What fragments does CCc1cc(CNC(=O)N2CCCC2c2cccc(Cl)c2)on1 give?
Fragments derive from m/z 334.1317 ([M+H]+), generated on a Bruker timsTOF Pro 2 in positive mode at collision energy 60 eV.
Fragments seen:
82.0288 6%, 82.0654 5%, 89.0390 4%, 110.0609 5%, 115.0549 41%, 125.0160 60%, 127.0550 16%, 128.0628 33%, 129.0705 90%, 130.0784 100%, 165.0467 10%
